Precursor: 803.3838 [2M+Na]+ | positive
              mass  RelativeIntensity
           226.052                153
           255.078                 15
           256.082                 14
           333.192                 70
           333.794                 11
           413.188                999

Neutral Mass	390.1977
Formula	C21H30N2O3S
Smiles	CCc1ccc(C2=CCN(C(=O)NC3CCC(S(C)(=O)=O)CC3)CC2)cc1
Instrument	Bruker timsTOF Pro 2
Collision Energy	60 eV
Ccs	286.4
